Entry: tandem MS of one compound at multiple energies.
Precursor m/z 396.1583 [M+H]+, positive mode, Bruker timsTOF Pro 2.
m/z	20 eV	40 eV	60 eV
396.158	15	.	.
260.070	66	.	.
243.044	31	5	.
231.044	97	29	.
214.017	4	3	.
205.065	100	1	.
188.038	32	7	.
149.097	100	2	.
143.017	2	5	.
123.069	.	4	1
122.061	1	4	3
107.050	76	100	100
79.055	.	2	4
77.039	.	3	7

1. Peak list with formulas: 188.038 C7H10NO3S+, 149.097 C10H13O+, 107.050 C7H7O+
2. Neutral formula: C18H25N3O5S
3. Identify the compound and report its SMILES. c1cc(OC(C)C)ccc1CNC(=O)N1CC2(C1)C(C(N)=O)CCS2(=O)=O
